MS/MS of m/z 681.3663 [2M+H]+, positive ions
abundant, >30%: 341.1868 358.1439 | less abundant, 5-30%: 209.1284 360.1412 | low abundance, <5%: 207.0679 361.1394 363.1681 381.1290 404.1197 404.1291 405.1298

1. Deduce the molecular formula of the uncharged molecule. C20H24N2O3
2. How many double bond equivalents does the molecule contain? 10
3. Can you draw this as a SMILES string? C12CC3CC1CN(C(=O)NC(C)c1oc4ccccc4c1C)C2C3O
4. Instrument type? Bruker timsTOF Pro 2
5. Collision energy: 20 eV
6. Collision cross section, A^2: 246.1
